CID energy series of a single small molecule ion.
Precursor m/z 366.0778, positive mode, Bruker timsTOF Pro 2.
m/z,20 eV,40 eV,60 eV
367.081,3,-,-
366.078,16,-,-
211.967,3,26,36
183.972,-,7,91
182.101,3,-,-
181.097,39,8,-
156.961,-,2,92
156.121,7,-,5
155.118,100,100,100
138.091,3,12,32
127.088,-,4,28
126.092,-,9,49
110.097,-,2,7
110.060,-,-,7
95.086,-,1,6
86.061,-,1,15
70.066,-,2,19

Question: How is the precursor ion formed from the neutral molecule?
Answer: [M+H]+
Question: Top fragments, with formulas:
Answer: 211.967 C9H4Cl2NO+; 183.972 C8H4Cl2N+; 181.097 C9H13N2O2+; 155.118 C8H15N2O+; 138.091 C8H12NO+; 127.088 C6H11N2O+; 126.092 C7H12NO+; 86.061 C4H8NO+
Question: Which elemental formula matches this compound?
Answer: C17H17Cl2N3O2
Question: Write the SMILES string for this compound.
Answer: C1CCC(=O)N1C1CCN(C(=O)c2[nH]c3ccc(Cl)cc3c2Cl)C1
